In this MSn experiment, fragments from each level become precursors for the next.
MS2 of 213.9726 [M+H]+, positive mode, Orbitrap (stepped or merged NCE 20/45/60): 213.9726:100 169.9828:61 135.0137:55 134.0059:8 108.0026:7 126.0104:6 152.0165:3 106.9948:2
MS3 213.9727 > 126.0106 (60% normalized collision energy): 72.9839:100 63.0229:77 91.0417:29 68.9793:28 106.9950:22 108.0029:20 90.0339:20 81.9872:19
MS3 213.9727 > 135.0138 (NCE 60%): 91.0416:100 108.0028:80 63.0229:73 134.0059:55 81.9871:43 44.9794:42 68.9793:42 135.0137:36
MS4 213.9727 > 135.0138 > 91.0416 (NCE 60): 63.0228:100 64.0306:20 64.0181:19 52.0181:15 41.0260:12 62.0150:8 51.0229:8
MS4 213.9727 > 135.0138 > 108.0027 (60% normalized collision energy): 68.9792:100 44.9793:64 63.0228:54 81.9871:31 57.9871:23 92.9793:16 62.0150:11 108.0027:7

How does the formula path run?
C8H5ClNO2S+ -(CClO2)-> C7H5NS+ -(CS)-> C6H5N+
C8H5ClNO2S+ -(CClO2)-> C7H5NS+ -(CHN)-> C6H4S+
1. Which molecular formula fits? C8H4ClNO2S
2. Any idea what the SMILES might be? O=C(O)c1sc2ncccc2c1Cl
